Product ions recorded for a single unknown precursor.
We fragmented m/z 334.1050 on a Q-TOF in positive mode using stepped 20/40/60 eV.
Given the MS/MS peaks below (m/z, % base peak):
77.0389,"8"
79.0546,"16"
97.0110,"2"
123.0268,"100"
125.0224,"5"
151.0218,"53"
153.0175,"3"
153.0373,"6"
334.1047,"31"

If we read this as [M+H]+, the neutral should be 334.1050 - 1.0073 = 333.0977 Da.
Of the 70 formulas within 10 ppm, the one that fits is C16H19N3OS2 (+2.3 ppm, RDBE 9).
Interpreting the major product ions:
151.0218 C8H7OS+, loss of C8H13N3S
123.0268 C7H7S+, loss of C9H13N3OS
Interpreted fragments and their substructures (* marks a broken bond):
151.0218 *C(=O)c1sccc1C1CC1
123.0268 *c1sccc1C1CC1
Compound: 1-(3-cyclopropylthiophene-2-carbonyl)-4-(4-methyl-1,3-thiazol-2-yl)piperazine. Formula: C16H19N3OS2. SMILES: C1CC1c1ccsc1C(=O)N1CCN(c2nc(C)cs2)CC1.
